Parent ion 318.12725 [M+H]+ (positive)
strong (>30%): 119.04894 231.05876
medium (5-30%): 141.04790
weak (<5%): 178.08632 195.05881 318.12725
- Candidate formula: C16H19N3O2S
- Degree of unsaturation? 9
- Structure, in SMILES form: Cc1cccc(C(=O)Nc2ncc(CN3CCOCC3)s2)c1
- MS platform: Orbitrap ID-X
- CE: NCE 20%
